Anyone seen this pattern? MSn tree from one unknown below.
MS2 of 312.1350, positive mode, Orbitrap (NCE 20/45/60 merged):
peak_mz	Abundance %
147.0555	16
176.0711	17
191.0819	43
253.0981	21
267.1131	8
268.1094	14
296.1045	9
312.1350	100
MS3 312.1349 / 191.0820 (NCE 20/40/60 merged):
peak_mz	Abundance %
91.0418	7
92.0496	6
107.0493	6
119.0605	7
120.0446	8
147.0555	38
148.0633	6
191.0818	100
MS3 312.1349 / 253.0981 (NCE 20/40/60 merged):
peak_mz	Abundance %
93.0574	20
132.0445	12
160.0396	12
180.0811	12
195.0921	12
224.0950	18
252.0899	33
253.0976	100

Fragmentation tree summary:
C17H18N3O3+, minus C7H7NO gives C10H11N2O2+
C17H18N3O3+, minus C2H5NO gives C15H13N2O2+
Adduct: [M+H]+
Formula: C17H17N3O3
Class: Organoheterocyclic compounds / Benzodiazepines
Smiles: c1(N)ccc(C2=NNC(=O)Cc3cc(OC)c(OC)cc32)cc1
Name: CFM-2
